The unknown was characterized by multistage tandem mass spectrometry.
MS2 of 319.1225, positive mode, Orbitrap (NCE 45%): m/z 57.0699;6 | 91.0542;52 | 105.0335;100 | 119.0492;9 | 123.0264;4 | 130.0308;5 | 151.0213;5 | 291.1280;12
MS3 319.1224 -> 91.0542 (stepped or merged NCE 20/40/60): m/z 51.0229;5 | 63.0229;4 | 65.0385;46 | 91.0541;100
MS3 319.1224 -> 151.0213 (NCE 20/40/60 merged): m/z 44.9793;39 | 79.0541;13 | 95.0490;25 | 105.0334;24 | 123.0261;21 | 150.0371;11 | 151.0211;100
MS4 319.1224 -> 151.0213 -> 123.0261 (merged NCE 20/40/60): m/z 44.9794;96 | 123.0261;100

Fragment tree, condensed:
C15H19N4O2S+ -(C8H12N4O2S)-> C7H7+
C15H19N4O2S+ -(C7H12N4O)-> C8H7OS+ -(CO)-> C7H7S+
{"adduct": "[M+H]+", "formula": "C15H18N4O2S", "smiles": "CC(C)(C)c1nnc(SCC(=O)c2ccccc2)n(N)c1=O", "name": "4-amino-6-tert-butyl-3-[(2-oxo-2-phenylethyl)sulfanyl]-1,2,4-triazin-5(4H)-one"}
